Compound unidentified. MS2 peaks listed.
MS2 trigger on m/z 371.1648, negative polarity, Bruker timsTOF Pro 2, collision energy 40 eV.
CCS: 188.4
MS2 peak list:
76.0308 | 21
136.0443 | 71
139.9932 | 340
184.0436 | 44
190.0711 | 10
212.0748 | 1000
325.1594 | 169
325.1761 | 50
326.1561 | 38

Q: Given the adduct [M+HCOO]-, what is the neutral mass? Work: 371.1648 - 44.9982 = 326.1666 Da.
10 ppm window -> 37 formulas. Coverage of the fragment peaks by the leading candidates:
C16H26N2O3S +0.6 ppm, 100%
C14H23FN6S -7.0 ppm, 100%
C12H22N8OS +8.8 ppm, 100%
Candidates C16H26N2O3S and C14H23FN6S explain the spectrum equally; C16H26N2O3S is correct (+0.6 ppm, RDBE 5).
Assigned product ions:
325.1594 C16H25N2O3S-, loss of formic acid from the adduct (CH2O2)
212.0748 C10H14NO2S-, loss of C7H13NO3
184.0436 C8H10NO2S-, loss of C9H17NO3
139.9932 C6H4O2S-, loss of C11H23N2O3
136.0443 C4H10NO2S-, loss of C13H17NO3
Proposed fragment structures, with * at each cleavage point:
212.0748 *c1ccc(S(=O)(=O)N(CC)CC)cc1
139.9932 *c1ccc(S(*)(=O)=O)cc1
136.0443 *S(=O)(=O)N(CC)CC
Conclusion: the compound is CCN(CC)S(=O)(=O)c1ccc(C(=O)NC(C)(C)CC)cc1, formula C16H26N2O3S.
